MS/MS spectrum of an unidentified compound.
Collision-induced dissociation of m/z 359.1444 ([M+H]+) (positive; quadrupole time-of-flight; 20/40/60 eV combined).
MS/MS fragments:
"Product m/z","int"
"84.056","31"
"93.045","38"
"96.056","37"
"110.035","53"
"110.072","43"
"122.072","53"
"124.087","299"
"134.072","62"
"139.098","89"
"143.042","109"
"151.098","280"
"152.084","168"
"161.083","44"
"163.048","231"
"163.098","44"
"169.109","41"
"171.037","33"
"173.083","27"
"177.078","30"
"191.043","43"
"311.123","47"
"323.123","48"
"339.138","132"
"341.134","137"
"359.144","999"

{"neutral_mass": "358.1365", "neutral_losses": "H2O (water) to 341.134, FH (hydrogen fluoride) to 339.138", "formula": "C14H17F3N6O2", "smiles": "Cc1n[nH]c(C2OCCC2NC(=O)Cn2nc(C(F)(F)F)cc2C)n1"}
